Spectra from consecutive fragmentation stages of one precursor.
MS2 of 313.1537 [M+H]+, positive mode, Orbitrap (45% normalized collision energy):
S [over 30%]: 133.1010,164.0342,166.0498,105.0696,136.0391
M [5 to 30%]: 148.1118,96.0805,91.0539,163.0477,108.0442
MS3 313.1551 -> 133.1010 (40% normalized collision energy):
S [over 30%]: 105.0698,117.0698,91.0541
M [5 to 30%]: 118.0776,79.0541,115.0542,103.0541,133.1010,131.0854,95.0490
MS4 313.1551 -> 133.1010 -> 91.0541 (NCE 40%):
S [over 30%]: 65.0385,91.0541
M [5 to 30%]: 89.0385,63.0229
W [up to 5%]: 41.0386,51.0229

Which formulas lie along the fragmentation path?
C18H21N2O3+ -(C8H8N2O3)-> C10H13+ -(C3H6)-> C7H7+
Question: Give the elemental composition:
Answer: C18H20N2O3
Question: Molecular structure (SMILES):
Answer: Cc1ncc(C(=O)O)cc1C(=O)NCc1ccc(C(C)C)cc1
